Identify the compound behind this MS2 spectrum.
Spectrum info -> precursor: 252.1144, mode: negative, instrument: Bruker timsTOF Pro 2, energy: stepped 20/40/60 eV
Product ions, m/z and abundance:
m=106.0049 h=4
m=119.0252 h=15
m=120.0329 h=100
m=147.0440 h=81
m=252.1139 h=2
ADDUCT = [M-H]-
PRECURSOR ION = C15H14N3O-
FRAGMENTS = 147.0440 C7H5N3O-; 120.0329 C6H4N2O-; 119.0252 C6H3N2O-; 106.0049 C4N3O-
FORMULA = C15H15N3O
GROUPS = nitrile; benzene ring
SMILES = C=C(C)c1nc(C#N)c(NCc2ccc(C)cc2)o1
NAME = 5-{[(4-methylphenyl)methyl]amino}-2-(prop-1-en-2-yl)-1,3-oxazole-4-carbonitrile
